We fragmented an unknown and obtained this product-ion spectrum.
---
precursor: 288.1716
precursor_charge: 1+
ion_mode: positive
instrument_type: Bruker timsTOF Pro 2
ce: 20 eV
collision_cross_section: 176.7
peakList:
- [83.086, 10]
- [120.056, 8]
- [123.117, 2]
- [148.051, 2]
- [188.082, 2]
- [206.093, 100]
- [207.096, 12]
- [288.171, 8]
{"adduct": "[M+H]+", "formula": "C16H21N3O2", "groups": "pyridine", "smiles": "CCC(OC1CCCCC1)c1nc(-c2ccccn2)no1"}
